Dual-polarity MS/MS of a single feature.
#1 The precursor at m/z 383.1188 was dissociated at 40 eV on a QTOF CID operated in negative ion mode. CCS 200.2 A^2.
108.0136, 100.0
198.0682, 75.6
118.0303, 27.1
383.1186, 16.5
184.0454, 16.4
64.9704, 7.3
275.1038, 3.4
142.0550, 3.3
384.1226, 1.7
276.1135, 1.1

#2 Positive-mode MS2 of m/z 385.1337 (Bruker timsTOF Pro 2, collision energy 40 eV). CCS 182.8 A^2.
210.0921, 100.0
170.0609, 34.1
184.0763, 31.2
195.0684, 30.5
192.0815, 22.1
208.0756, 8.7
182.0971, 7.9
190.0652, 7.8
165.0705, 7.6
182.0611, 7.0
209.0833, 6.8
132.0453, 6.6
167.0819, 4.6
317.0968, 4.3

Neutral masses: 384.1261 from 383.1188 as [M-H]-; 384.1264 from 385.1337 as [M+H]+.
1. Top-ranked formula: C19H20N4O3S
2. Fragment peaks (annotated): from the [M+H]+ precursor, 210.0921 C14H12NO+; 208.0756 C14H10NO+; 192.0815 C14H10N+; 190.0652 C14H8N+; 182.0971 C13H12N+
3. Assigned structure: c1cn(Cc2cccc(NC(=O)c3cccc(S(=O)(=O)NCC)c3)c2)cn1
4. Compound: 3-(ethylsulfamoyl)-N-{3-[(1H-imidazol-1-yl)methyl]phenyl}benzamide
